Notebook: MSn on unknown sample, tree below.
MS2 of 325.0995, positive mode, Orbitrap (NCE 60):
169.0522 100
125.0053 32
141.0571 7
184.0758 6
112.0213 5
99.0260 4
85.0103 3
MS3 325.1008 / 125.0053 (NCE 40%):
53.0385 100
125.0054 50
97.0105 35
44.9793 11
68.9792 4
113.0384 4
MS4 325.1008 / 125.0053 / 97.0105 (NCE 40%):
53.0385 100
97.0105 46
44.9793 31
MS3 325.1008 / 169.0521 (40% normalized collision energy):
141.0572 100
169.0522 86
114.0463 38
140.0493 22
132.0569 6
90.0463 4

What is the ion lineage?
C18H17N2O2S+, minus C12H12N2O gives C6H5OS+, minus CO gives C5H5S+
C18H17N2O2S+, minus C7H10NOS gives C11H7NO+
1. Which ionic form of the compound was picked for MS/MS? [M+H]+
2. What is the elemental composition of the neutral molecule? C18H16N2O2S
3. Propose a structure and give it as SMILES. COc1ccc(C=NNC(=O)c2sccc2C)c2ccccc12
